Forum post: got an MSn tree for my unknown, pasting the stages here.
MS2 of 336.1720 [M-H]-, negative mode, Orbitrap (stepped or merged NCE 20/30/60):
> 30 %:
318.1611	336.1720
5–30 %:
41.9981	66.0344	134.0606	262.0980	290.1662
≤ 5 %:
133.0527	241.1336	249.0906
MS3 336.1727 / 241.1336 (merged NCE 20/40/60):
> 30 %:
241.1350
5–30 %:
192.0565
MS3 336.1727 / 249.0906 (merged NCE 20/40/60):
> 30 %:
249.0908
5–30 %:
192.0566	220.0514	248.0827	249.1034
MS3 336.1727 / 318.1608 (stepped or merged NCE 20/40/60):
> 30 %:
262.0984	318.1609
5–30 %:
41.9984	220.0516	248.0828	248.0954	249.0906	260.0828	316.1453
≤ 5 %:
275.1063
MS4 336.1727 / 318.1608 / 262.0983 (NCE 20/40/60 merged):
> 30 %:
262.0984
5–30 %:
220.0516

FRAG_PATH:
C20H22N3O2-, minus C5H5NO gives C15H17N2O-
C20H22N3O2-, minus C5H11O gives C15H11N3O-
C20H22N3O2-, minus H2O gives C20H20N3O-, minus C4H8 gives C16H12N3O-
FORMULA: C20H23N3O2
SMILES: O=C(c1ccc(C2CC2)[nH]c1=O)N1CCCCCC1c1ccncc1
